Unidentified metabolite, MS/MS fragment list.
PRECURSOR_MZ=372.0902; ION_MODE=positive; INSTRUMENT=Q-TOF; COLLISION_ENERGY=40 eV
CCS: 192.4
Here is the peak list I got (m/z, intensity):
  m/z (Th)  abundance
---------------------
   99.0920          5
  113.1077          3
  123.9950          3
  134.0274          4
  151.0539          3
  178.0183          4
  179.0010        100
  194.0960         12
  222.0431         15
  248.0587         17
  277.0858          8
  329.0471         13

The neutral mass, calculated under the [M+H]+ assumption, is 372.0902 - 1.0073 = 371.0829 Da.
Taking C14H18ClN5O3S from the 133 candidates at 10 ppm (+2.8 ppm error, RDBE 8).
Going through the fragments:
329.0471 C12H14ClN4O3S+, loss of C2H5N
277.0858 C13H14ClN4O+, loss of CH5NO2S
248.0587 C12H11ClN3O+, loss of C2H8N2O2S
222.0431 C10H9ClN3O+, loss of C4H10N2O2S
194.0960 C6H16N3O2S+, loss of C8H3ClN2O
179.0010 C8H4ClN2O+, loss of C6H15N3O2S
134.0274 C4H8NO2S+, loss of C10H11ClN4O
113.1077 C6H13N2+, loss of C8H6ClN3O3S
99.0920 C5H11N2+, loss of C9H8ClN3O3S
Annotated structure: 2-[4-(5-chloro-1H-indazole-3-carbonyl)piperazin-1-yl]ethane-1-sulfonamide (C14H18ClN5O3S), C1CN(CCS(N)(=O)=O)CCN1C(=O)c1n[nH]c2ccc(Cl)cc12
